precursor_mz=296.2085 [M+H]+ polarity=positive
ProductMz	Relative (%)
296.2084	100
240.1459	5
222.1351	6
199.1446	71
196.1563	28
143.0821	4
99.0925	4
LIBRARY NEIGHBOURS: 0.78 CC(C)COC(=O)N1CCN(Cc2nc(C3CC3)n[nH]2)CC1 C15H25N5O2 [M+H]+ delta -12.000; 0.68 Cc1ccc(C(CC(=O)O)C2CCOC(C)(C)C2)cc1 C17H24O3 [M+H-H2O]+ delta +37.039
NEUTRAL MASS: 295.2008
FORMULA: C14H25N5O2
PRECURSOR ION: C14H26N5O2+
NEUTRAL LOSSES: C4H8 (butene) to 240.1459
SMILES: CCc1nc(CN2CCN(C(=O)OCC(C)C)CC2)n[nH]1
NAME: 2-methylpropyl 4-[(5-ethyl-1H-1,2,4-triazol-3-yl)methyl]piperazine-1-carboxylate
INSTRUMENT: Bruker timsTOF Pro 2
COLLISION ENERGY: 20 eV
CCS: 179.7
